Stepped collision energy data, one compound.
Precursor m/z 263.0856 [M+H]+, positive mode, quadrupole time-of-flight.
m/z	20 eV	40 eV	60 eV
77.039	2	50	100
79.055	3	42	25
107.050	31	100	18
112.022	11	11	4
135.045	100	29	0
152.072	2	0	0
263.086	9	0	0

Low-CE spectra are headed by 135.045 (C8H7O2+); high-CE spectra are headed by 77.039 (C6H5+).
1. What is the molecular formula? C13H14N2O2S
2. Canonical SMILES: CC(NC(=O)c1ccoc1C1CC1)c1nccs1
